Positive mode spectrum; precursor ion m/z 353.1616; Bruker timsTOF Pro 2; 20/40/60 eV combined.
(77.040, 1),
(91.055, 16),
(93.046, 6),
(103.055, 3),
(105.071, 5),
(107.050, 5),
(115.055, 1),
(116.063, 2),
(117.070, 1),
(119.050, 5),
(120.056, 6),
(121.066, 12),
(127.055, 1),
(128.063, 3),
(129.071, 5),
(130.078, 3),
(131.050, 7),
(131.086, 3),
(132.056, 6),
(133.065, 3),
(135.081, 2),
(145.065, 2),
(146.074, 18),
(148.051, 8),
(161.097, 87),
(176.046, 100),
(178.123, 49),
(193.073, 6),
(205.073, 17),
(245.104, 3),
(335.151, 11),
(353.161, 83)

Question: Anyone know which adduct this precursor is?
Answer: [M+H]+
Question: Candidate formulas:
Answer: C8H23ClF2N8O3 (-1.8 ppm), C19H20N4O3 (+2.2 ppm), C15H26ClFN2O4 (-6.2 ppm), C13H25ClN4O5 (+8.5 ppm); 57 CHNOPSFCl formulas within 10 ppm
Question: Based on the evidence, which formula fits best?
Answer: C19H20N4O3
Question: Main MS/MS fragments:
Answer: 335.151 C19H19N4O2+; 205.073 C9H9N4O2+; 178.123 C11H16NO+; 176.046 C8H6N3O2+; 161.097 C11H13O+; 148.051 C7H6N3O+; 121.066 C8H9O+; 91.055 C7H7+
Question: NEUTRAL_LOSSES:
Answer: H2O (water) to 335.151
Question: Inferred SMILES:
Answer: COc1ccccc1C1CCCN1C(=O)c1cnc2c(cnn2C)c1O
